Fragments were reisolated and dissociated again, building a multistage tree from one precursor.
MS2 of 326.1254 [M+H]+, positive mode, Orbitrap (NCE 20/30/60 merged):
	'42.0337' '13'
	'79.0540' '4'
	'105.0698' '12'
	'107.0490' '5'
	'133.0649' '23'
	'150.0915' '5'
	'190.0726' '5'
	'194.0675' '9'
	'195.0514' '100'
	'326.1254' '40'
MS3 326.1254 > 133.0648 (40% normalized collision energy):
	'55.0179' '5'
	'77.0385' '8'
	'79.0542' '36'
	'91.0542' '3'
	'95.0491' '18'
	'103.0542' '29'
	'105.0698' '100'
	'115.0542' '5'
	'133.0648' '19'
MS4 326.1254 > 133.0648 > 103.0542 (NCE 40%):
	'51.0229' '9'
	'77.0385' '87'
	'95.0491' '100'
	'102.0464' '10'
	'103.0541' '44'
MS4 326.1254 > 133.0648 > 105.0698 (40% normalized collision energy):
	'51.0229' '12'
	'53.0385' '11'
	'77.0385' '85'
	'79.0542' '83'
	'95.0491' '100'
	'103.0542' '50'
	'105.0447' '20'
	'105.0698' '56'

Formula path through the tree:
C16H16N5O3+ -(C7H7N5O2)-> C9H9O+ -(CH2O)-> C8H7+
C16H16N5O3+ -(C7H7N5O2)-> C9H9O+ -(CO)-> C8H9+
{"formula": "C16H15N5O3", "smiles": "Cn1cnc2c(C(=O)N3CC(Oc4ccccc4)C3)[nH]nc2c1=O"}
